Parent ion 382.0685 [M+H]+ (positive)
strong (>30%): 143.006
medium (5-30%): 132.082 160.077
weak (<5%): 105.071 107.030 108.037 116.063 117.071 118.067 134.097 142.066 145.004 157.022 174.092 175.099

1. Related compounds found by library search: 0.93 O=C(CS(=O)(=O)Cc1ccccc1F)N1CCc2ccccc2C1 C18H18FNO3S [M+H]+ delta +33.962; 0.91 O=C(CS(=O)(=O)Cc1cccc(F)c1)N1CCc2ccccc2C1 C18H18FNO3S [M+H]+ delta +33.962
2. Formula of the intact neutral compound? C18H17ClFNO3S
3. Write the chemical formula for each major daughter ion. 143.006 C7H5ClF+
4. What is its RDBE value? 10
5. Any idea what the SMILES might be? O=C(CS(=O)(=O)Cc1c(F)cccc1Cl)N1CCc2ccccc2C1
6. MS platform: Bruker timsTOF Pro 2
7. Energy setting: 40 eV
8. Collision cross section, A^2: 177.3
